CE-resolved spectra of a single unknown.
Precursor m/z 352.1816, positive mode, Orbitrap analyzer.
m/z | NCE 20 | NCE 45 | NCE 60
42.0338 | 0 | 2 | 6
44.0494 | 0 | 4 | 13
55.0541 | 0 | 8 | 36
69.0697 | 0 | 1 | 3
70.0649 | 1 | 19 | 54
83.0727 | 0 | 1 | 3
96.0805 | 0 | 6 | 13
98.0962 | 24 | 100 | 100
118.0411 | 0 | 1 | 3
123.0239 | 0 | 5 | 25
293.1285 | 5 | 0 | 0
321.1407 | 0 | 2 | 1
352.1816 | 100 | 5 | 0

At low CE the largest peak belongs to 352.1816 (C21H23FN3O+); by high CE, 98.0962 (C6H12N+) is largest.
What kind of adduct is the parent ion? [M+H]+. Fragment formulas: 123.0239 C7H4FO+, 98.0962 C6H12N+, 96.0805 C6H10N+, 70.0649 C4H8N+, 55.0541 C4H7+, 44.0494 C2H6N+. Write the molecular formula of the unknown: C21H22FN3O. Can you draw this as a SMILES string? CN1CCC(c2c[nH]c3ccc(NC(=O)c4ccc(F)cc4)cc23)CC1.
